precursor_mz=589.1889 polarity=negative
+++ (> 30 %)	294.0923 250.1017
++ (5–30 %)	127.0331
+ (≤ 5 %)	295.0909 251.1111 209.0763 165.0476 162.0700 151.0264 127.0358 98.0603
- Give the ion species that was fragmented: [2M-H]-
- Determine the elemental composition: C13H17N3O3S
- The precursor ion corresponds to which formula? C26H33N6O6S2-
- Unsaturation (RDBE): 7
- Structure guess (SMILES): Cc1nn(C)c2sc(C(=O)N(CC(=O)O)C(C)C)cc12
- Instrument: Bruker timsTOF Pro 2
- CE: 40 eV
- Collision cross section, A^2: 232.0
